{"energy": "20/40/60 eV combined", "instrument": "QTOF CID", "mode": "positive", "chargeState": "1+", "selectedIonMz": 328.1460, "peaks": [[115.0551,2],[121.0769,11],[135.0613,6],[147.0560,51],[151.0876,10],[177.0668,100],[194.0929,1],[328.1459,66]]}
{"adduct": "[M+H]+", "formula": "C18H18FN3O2", "smiles": "O=C(Nc1cnc2c(c1)COCC2)NC1CCc2cc(F)ccc21"}
